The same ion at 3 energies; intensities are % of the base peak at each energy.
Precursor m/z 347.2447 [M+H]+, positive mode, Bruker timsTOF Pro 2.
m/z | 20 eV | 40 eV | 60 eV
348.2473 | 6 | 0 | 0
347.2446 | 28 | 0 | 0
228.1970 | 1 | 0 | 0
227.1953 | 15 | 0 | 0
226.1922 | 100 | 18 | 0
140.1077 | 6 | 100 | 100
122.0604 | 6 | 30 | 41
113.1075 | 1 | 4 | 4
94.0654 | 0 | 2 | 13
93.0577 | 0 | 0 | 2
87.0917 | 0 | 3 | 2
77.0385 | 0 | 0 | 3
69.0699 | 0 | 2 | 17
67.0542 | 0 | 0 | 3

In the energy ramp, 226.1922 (C12H24N3O+) starts as the base peak and 140.1077 (C8H14NO+) ends as it.
FRAGMENTS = 226.1922 C12H24N3O+; 140.1077 C8H14NO+; 122.0604 C7H8NO+; 94.0654 C6H8N+; 69.0699 C5H9+
FORMULA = C19H30N4O2
NAME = N-{2-[4-(3,5-dimethyl-1H-pyrrole-2-carbonyl)piperazin-1-yl]ethyl}cyclopentanecarboxamide
SMILES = N(CCN1CCN(C(=O)c2[nH]c(C)cc2C)CC1)C(=O)C1CCCC1
